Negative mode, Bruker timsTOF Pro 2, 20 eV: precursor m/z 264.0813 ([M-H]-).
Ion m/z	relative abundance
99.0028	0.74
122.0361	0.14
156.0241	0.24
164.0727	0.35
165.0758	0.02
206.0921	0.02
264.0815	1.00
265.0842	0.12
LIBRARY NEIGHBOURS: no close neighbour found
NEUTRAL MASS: 265.0885
CANDIDATE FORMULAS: C6H14F3N3O5 (+0.1 ppm), C12H15N3O2S (+0.3 ppm), C12H12F5N (-1.6 ppm), C8H15N3O7 (-9.1 ppm); 23 CHNOPSFCl formulas within 10 ppm
FORMULA: C12H15N3O2S
GROUPS: amide; thiazole
SMILES: O=C(CNC(=O)C1CCC2CC21)Nc1nccs1
